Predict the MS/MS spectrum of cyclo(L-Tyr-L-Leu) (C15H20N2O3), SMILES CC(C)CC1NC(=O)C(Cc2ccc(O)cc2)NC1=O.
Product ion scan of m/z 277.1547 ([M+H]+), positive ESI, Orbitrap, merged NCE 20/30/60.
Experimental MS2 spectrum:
>30%: m/z 86.096 91.054 107.049 136.076 277.155
5-30%: m/z 119.049 121.064 171.113 204.139 232.133 249.160
